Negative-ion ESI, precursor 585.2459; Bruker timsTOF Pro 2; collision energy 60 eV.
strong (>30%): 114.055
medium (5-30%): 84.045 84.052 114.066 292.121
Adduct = [2M-H]-
Formula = C15H19NO5
Precursor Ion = C30H37N2O10-
Groups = carboxylic acid, amide, methoxy, benzene ring
Smiles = COc1ccc(C(CC(=O)O)NC(=O)C2CCCO2)cc1
